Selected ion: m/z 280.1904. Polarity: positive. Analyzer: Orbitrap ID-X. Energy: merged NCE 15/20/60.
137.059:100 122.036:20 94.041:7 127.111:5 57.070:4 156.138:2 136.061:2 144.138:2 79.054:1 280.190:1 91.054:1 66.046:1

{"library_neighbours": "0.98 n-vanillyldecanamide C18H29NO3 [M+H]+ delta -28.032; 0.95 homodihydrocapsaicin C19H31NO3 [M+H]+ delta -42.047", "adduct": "[M+H]+", "formula": "C16H25NO3", "fragments": "137.059 C8H9O2+; 122.036 C7H6O2+; 94.041 C6H6O+", "diagnostic_ions": "57.070 = butyl cation", "groups": "amide; phenol; methoxy; benzene ring", "smiles": "CCCCCCCC(=O)NCc1ccc(O)c(OC)c1", "name": "N-vanillyloctanamide", "reported_from": "Capsicum annuum"}
